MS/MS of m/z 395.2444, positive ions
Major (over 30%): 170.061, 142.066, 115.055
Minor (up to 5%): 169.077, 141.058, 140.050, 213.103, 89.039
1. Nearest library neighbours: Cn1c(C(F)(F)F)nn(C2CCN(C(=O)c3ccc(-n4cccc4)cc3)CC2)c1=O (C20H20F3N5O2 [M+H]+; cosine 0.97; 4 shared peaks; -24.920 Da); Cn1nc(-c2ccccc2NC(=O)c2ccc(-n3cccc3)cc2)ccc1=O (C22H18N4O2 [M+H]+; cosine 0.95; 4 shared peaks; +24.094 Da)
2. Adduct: [M+H]+
3. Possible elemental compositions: C23H30N4O2 (+0.6 ppm), C13H28F2N10O2 (+1.6 ppm), C18H30F4N4O (+3.9 ppm), C18H28F2N8 (-8.6 ppm); 45 CHNOPSFCl formulas within 10 ppm
4. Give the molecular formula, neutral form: C23H30N4O2
5. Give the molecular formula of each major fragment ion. 170.061 C11H8NO+, 169.077 C11H9N2+, 142.066 C10H8N+
6. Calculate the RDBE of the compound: 11
7. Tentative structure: Cc1ccc2cccc(C(=O)N3CCN(CC(=O)NC4CCCCC4)CC3)c2n1
8. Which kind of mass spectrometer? Bruker timsTOF Pro 2
9. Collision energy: 60 eV
10. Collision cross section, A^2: 196.5
